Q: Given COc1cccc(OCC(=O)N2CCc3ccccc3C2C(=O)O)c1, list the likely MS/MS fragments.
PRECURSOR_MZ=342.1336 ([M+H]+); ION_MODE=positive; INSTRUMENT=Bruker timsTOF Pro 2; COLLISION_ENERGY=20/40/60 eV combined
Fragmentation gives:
m/z = 77.039 | rel_int = 48 | annotation = C6H5+; m/z = 79.055 | rel_int = 6 | annotation = C6H7+; m/z = 92.026 | rel_int = 24 | annotation = C6H4O+
m/z = 94.042 | rel_int = 7 | annotation = C6H6O+; m/z = 105.034 | rel_int = 7 | annotation = C7H5O+; m/z = 105.070 | rel_int = 6 | annotation = C8H9+
m/z = 107.050 | rel_int = 51 | annotation = C7H7O+; m/z = 109.065 | rel_int = 25 | annotation = C7H9O+; m/z = 117.070 | rel_int = 16 | annotation = C9H9+
m/z = 130.065 | rel_int = 8 | annotation = C9H8N+; m/z = 132.081 | rel_int = 100 | annotation = C9H10N+; m/z = 137.060 | rel_int = 56 | annotation = C8H9O2+
m/z = 145.089 | rel_int = 27 | annotation = C10H11N+; m/z = 160.076 | rel_int = 6 | annotation = C10H10NO+; m/z = 162.092 | rel_int = 17 | annotation = C10H12NO+
m/z = 165.055 | rel_int = 7 | annotation = C9H9O3+; m/z = 190.087 | rel_int = 17 | annotation = C11H12NO2+; m/z = 268.133 | rel_int = 28 | annotation = C17H18NO2+
m/z = 296.128 | rel_int = 95 | annotation = C18H18NO3+; m/z = 342.134 | rel_int = 19 | annotation = C19H20NO5+
Collision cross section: 183.8
